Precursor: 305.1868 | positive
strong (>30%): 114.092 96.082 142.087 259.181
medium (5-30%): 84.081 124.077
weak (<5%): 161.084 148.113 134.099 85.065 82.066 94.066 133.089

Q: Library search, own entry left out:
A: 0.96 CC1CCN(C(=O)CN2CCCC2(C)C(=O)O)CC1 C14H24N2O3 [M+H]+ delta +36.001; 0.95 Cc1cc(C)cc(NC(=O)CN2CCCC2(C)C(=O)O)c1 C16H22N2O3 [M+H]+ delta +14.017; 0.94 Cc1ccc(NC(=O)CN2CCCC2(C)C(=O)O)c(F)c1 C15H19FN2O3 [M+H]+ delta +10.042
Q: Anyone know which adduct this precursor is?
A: [M+H]+
Q: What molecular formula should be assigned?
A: C17H24N2O3
Q: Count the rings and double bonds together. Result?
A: 7
Q: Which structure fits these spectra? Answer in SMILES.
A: Cc1cc(C)c(NC(=O)CN2CCCC2(C)C(=O)O)c(C)c1
Q: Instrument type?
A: Bruker timsTOF Pro 2
Q: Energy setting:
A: 40 eV
Q: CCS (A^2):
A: 173.3
